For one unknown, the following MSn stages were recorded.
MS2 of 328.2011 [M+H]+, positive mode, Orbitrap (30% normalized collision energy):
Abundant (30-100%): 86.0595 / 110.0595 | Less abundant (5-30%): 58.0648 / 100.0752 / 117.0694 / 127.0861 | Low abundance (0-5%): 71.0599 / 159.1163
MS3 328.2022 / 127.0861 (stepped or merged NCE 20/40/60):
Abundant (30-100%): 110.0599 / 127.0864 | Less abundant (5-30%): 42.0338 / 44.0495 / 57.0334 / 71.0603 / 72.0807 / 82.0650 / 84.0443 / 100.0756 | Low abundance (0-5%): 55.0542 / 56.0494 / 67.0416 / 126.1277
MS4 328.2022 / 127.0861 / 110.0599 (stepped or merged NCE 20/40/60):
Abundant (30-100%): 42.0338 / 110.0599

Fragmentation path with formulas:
C19H26N3O2+, minus C13H15NO gives C6H11N2O+, minus H3N gives C6H8NO+
Which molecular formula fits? C19H25N3O2. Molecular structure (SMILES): CCc1onc(C)c1NC(=O)NCC1CCc2ccccc2CC1.
